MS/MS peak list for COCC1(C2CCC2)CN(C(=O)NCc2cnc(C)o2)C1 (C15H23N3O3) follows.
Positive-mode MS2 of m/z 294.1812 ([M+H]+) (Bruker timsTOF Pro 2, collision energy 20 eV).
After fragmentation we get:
294.1816 ... 100 C15H24N3O3+ / 156.1390 ... 60 C9H18NO+ / 182.1184 ... 57 C10H16NO2+ / 235.1451 ... 23 / 211.1451 ... 18 C11H19N2O2+ / 107.0864 ... 13 C8H11+ / 253.1565 ... 12 / 139.0510 ... 12 C6H7N2O2+
